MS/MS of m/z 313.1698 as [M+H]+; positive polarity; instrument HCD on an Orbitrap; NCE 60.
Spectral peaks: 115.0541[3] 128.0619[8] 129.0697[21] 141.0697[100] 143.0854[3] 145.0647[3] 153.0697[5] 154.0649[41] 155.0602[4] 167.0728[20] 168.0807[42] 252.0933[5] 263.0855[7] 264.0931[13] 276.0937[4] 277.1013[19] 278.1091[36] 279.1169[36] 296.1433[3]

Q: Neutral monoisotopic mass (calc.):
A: 312.1626
Q: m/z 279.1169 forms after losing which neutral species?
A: H6N2
Q: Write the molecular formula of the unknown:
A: C22H20N2
Q: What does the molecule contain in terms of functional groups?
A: primary amine, benzene ring
Q: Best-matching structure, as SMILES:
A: c1c(C(N)C(N)c2ccc3ccccc3c2)ccc2ccccc12
